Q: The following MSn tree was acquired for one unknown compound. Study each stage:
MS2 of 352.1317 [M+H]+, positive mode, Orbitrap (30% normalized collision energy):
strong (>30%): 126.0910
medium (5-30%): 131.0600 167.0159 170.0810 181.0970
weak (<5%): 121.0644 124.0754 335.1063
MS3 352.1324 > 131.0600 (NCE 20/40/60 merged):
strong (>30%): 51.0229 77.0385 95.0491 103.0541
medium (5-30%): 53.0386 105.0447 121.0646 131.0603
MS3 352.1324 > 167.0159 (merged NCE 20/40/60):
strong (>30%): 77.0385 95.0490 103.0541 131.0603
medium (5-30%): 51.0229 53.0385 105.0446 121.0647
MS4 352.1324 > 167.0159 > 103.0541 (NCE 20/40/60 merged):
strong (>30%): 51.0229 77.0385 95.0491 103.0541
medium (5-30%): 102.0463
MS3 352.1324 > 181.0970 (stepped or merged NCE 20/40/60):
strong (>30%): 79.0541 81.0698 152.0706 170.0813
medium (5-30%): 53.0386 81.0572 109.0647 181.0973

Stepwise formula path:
C16H22N3O4S+ -(C8H15NO4S)-> C8H7N2+
C16H22N3O4S+ -(C8H15N3O2)-> C8H7O2S+ -(O2S)-> C8H7+
C16H22N3O4S+ -(C7H9NO2S)-> C9H13N2O2+
FORMULA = C16H21N3O4S
SMILES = CCC1=C(C)CN(C(=O)NCCc2ccc(S(N)(=O)=O)cc2)C1=O
